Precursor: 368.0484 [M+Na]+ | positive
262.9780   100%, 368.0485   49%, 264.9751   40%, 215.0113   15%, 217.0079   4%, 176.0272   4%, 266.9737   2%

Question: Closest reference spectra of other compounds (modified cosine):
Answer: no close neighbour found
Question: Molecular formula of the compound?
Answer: C18H16ClNO2S
Question: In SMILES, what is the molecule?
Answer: Cc1ccc(CS(=O)Cc2coc(-c3ccccc3Cl)n2)cc1
Question: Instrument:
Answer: Bruker timsTOF Pro 2
Question: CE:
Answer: 20/40/60 eV combined
Question: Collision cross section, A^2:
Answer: 177.7
